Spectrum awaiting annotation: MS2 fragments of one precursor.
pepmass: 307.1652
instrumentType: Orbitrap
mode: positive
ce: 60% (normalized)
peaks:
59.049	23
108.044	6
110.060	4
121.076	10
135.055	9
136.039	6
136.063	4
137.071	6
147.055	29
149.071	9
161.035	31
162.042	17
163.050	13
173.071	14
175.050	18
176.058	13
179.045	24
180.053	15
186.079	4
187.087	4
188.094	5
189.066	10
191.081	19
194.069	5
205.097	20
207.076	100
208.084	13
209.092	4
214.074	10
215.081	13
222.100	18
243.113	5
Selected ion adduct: [M+H]+. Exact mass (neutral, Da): 306.1580. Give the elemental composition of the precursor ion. C16H23N2O4+. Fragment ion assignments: 207.076 C10H11N2O3+; 147.055 C8H7N2O+; 59.049 C3H7O+. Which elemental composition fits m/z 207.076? C10H11N2O3+. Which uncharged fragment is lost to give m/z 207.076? C6H12O. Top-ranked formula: C16H22N2O4. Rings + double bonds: 7. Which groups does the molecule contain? lactam, carbamate, benzene ring. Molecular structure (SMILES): CCOC(=O)Nc1ccc2c(c1)N(CC)C(=O)C(C)(C)CO2.
